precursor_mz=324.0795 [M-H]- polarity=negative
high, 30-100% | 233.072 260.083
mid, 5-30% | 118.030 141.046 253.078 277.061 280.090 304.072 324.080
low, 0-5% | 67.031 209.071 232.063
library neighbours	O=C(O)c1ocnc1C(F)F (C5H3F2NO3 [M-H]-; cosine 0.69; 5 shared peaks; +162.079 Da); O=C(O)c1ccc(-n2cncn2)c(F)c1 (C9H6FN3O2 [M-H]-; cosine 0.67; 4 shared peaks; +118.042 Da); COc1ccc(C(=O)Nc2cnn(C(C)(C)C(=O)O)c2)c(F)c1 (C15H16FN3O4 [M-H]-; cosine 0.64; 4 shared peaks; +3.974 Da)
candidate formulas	C11H18Cl2FN5O (-1.4 ppm), C17H12FN3O3 (+1.6 ppm), C10H17FN3O6P (+8.8 ppm); 66 CHNOPSFCl formulas within 10 ppm
formula	C17H12FN3O3
fragments	304.072 C17H10N3O3-; 280.090 C16H11FN3O-; 260.083 C16H10N3O-; 141.046 C9H5N2-; 118.030 C7H4NO-
smiles	O=C(O)c1ccc(F)c(NC(=O)c2cccc(-n3cccn3)c2)c1
instrument	Bruker timsTOF Pro 2
collision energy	20/40/60 eV combined
ccs	171.3
